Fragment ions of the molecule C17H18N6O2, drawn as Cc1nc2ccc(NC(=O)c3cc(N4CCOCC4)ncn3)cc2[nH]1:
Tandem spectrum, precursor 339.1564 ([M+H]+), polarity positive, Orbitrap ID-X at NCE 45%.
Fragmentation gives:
FAINT [up to 5%] | 122.0713
MODERATE [5 to 30%] | 95.0603 137.0710 321.1461 339.1562
INTENSE [over 30%] | 166.0976 174.0663
